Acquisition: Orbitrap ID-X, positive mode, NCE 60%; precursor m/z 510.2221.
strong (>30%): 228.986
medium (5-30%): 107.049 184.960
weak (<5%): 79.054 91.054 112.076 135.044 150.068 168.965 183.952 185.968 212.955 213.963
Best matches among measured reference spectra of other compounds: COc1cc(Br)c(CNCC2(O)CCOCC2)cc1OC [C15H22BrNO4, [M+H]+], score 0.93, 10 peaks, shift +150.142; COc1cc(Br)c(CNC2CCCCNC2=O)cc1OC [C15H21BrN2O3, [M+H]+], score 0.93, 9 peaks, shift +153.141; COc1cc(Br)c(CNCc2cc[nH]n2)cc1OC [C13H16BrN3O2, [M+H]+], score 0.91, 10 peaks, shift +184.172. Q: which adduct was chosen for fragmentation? [M]+. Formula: C26H41BrNO4+. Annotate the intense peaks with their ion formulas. 228.986 C9H10BrO2+; 184.960 C7H6BrO+; 107.049 C7H7O+. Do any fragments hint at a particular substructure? 107.049 = hydroxybenzyl. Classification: Monoterpenoids. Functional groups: methoxy, quaternary ammonium, benzene ring, morpholine, aryl bromide. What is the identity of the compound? Pinaverium. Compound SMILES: COc1cc(Br)c(C[N+]2(CCOCCC3CCC4CC3C4(C)C)CCOCC2)cc1OC.
